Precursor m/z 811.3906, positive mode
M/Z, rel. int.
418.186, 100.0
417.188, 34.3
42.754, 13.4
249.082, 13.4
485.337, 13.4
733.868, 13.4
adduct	[2M+Na]+
neutral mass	394.2005
formula	C22H26N4O3
precursor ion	C44H52N8NaO6+
instrument	Bruker timsTOF Pro 2
collision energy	40 eV
ccs	284.5
